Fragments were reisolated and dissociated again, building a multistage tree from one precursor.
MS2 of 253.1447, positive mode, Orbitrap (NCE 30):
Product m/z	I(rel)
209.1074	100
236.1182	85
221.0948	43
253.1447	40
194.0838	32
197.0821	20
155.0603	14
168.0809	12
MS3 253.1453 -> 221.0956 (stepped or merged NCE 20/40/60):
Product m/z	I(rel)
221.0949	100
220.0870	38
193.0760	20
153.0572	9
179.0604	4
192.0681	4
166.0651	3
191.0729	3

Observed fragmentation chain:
C15H17N4+ -(CH6N)-> C14H11N3+
What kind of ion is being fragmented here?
[M+H]+
Formula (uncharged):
C15H16N4
Structure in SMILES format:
c1(-n2cccn2)cccc(N2CCC(C)C2)c1C#N
